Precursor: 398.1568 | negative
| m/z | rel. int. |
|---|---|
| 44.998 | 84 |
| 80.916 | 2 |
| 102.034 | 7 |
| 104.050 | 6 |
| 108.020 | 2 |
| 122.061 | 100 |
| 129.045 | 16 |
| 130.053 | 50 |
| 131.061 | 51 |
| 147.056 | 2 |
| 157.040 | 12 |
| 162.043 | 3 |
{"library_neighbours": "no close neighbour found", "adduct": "[M+HCOO]-", "neutral_mass": "353.1600", "formula": "C17H19N7O2", "smiles": "O=C(Cc1ccc(-n2cnnn2)cc1)Nc1cnn(CC2CCCO2)c1", "instrument": "Orbitrap ID-X", "collision_energy": "60% (normalized)"}
